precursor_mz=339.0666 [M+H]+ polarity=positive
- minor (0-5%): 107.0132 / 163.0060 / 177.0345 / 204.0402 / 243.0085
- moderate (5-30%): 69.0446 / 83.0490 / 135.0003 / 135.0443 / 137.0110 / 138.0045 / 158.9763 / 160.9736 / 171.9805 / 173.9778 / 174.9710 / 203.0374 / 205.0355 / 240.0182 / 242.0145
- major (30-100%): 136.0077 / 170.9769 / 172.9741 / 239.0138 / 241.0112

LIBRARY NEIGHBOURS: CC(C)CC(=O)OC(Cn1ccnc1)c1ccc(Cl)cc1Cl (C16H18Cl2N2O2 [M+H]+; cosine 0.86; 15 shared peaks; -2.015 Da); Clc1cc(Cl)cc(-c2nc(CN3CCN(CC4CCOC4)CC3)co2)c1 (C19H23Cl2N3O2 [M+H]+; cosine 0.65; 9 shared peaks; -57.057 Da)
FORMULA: C16H16Cl2N2O2
PRECURSOR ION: C16H17Cl2N2O2+
FRAGMENTS: 239.0138 C11H9Cl2N2+, 203.0374 C11H8ClN2+, 170.9769 C8H5Cl2+, 158.9763 C7H5Cl2+, 136.0077 C8H5Cl+, 135.0003 C8H4Cl+, 83.0490 C5H7O+, 69.0446 C3H5N2+
GROUPS: ester, benzene ring, imidazole, aryl chloride
SMILES: C=CCCC(=O)OC(Cn1ccnc1)c1ccc(Cl)cc1Cl
INSTRUMENT: Bruker timsTOF Pro 2
COLLISION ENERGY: 40 eV
CCS: 178.1
